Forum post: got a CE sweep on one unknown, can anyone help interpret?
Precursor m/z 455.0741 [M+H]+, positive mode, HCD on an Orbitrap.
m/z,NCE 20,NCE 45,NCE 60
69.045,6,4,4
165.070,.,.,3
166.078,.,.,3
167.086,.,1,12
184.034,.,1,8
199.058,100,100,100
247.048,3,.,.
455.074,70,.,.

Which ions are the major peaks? 199.058 C13H11S+. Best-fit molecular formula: C24H20Cl2N2OS. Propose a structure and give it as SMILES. Clc1ccc(C(Cn2ccnc2)OCc2ccc(Sc3ccccc3)cc2)c(Cl)c1. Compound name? Fenticonazole.
